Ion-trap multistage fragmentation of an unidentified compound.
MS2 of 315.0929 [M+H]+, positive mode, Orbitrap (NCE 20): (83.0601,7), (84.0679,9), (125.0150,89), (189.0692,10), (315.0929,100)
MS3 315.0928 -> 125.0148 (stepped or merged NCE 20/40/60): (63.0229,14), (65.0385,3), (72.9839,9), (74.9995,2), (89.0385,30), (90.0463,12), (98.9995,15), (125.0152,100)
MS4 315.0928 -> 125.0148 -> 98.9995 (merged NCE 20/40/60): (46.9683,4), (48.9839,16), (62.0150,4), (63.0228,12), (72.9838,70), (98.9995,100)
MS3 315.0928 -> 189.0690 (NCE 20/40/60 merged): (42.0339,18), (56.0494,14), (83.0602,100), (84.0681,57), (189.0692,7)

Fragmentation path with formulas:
C14H20ClN2O2S+ -(C7H14N2O2S)-> C7H6Cl+ -(C2H2)-> C5H4Cl+
C14H20ClN2O2S+ -(C7H7Cl)-> C7H13N2O2S+
1. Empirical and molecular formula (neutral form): C14H19ClN2O2S
2. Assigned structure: c1(CN2CCN(S(=O)(=O)C3CC3)CC2)ccc(Cl)cc1
